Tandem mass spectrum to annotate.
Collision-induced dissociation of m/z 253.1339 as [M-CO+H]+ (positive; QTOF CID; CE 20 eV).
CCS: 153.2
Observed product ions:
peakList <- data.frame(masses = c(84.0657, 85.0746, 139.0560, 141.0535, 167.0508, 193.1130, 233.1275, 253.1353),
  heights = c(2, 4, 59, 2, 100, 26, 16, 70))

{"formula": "C17H16N2O2", "groups": "amide; benzene ring", "smiles": "c1c(C(C)NC(=O)c2ocnc2C)ccc2ccccc12"}
